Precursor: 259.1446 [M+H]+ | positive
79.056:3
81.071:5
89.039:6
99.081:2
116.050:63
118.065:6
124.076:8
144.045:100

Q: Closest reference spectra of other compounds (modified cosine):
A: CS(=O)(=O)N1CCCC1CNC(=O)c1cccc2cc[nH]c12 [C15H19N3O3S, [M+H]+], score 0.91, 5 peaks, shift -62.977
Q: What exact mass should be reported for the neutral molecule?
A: 258.1368
Q: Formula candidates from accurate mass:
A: C7H20ClFN6O (+0.8 ppm), C10H21F3N2S (-1.7 ppm), C15H18N2O2 (+1.9 ppm), C12H19FN2O3 (-2.5 ppm), C9H20F2N2O4 (-6.9 ppm); 13 CHNOPSFCl formulas within 10 ppm
Q: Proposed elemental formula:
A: C15H18N2O2
Q: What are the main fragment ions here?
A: 144.045 C9H6NO+, 124.076 C7H10NO+, 118.065 C8H8N+, 116.050 C8H6N+, 81.071 C6H9+
Q: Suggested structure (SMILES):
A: N1(C(=O)c2cc3ccccn3c2)CCC(O)C1(C)C
Q: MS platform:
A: Bruker timsTOF Pro 2
Q: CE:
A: 40 eV
Q: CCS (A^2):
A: 160.5
